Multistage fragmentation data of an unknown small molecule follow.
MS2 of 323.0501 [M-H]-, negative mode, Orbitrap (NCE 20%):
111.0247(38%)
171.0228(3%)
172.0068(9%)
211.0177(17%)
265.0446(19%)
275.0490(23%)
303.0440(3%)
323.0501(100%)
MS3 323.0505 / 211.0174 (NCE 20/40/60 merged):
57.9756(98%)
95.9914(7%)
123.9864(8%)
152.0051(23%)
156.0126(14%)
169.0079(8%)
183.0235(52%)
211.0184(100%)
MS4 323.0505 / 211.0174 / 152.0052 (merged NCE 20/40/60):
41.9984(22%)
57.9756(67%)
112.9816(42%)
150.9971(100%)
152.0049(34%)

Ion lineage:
C14H12FN2O4S-, minus C6H5FO gives C8H7N2O3S-, minus C2H3O2 gives C6H4N2OS-
Question: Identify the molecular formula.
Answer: C14H13FN2O4S
Question: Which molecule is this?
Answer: methyl 2-{[(2-fluorophenoxy)acetyl]amino}-4-methyl-1,3-thiazole-5-carboxylate
Question: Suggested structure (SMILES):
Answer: COC(=O)c1sc(NC(=O)COc2ccccc2F)nc1C
